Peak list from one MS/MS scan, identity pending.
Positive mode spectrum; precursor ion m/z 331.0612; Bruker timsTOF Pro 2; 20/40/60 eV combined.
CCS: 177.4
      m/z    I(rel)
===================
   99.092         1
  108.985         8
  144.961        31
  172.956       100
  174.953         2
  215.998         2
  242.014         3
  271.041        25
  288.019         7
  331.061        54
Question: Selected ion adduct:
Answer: [M+H]+
Question: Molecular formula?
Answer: C14H16Cl2N2O3
Question: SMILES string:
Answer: C1CN(CCC(=O)O)CCN1C(=O)c1ccc(Cl)cc1Cl
